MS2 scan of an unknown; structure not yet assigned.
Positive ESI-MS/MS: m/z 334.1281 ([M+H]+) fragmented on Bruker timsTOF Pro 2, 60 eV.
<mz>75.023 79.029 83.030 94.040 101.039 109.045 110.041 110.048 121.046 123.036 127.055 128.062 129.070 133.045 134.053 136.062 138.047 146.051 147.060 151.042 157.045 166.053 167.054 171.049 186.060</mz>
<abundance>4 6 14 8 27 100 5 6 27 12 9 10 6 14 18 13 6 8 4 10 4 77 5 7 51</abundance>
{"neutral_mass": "333.1201", "precursor_ion": "C16H15F3N5+", "fragments": "186.060 C6H6F2N5+, 166.053 C6H5FN5+, 109.045 C7H6F+", "diagnostic_ions": "109.045 = fluorobenzyl", "formula": "C16H14F3N5", "groups": "aniline nitrogen, benzene ring, aryl fluoride", "smiles": "Fc1cccc(C2(CNc3ccc4nnc(C(F)F)n4n3)CC2)c1", "name": "3-(difluoromethyl)-N-{[1-(3-fluorophenyl)cyclopropyl]methyl}-[1,2,4]triazolo[4,3-b]pyridazin-6-amine"}
